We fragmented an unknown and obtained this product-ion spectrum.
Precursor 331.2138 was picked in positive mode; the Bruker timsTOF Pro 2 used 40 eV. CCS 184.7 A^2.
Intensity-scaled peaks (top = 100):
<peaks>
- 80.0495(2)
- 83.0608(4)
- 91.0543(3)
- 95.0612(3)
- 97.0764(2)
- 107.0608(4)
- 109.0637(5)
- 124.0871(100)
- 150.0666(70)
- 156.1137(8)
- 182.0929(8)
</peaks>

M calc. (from [M+H]+): 331.2138 - 1.0073 = 330.2065 Da
Accurate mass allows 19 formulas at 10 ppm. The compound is C18H26N4O2 (+2.9 ppm, 8 rings plus double bonds).
Going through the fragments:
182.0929 C8H12N3O2+, loss of C10H15N
156.1137 C7H14N3O+, loss of C11H13NO
150.0666 C7H8N3O+, loss of C11H19NO
124.0871 C6H10N3+, loss of C12H17NO2
107.0608 C6H7N2+, loss of C12H20N2O2
95.0612 C5H7N2+, loss of C13H20N2O2
83.0608 C4H7N2+, loss of C14H20N2O2
Possible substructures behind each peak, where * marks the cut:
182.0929 *C(=O)Nc1cc(CCOC)nn1C
156.1137 *Nc1cc(CCOC)nn1C
150.0666 *CCc1cc(NC(*)=O)n(C)n1
124.0871 *CCc1cc(N*)n(C)n1
So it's COCCc1cc(NC(=O)NCC(C)(C)c2ccccc2)n(C)n1, which fits C18H26N4O2.
